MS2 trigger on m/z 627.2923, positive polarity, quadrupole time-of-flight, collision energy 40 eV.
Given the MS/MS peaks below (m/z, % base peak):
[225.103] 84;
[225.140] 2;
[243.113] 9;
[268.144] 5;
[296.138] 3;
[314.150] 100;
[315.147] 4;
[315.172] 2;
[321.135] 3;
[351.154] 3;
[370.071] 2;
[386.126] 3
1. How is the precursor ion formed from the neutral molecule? [2M+H]+
2. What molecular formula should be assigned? C17H19N3O3
3. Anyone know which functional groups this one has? carboxylic acid, amide, benzene ring, pyrazole
4. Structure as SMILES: Cc1ccc(-n2nc(C(=O)NC(C)C(=O)O)c3c2CCC3)cc1
